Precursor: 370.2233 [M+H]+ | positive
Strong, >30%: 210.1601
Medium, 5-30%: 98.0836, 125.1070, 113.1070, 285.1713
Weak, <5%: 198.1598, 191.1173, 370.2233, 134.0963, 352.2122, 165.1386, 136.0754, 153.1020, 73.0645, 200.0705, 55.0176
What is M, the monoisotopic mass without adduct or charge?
369.2165
Possible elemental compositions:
C17H31ClF3N3 (+0.4 ppm), C20H27N5O2 (-1.2 ppm), C11H29FN9O2P (-1.5 ppm), C12H29ClFN9O (-2.0 ppm), C17H28FN5O3 (-4.3 ppm); 17 CHNOPSFCl formulas within 5 ppm
Chemical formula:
C20H27N5O2
Annotation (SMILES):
CC(C(=O)NC1CC1)N1CCN(CCc2nc(-c3ccccc3)no2)CC1
Instrument:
Orbitrap ID-X
Energy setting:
30% (normalized)
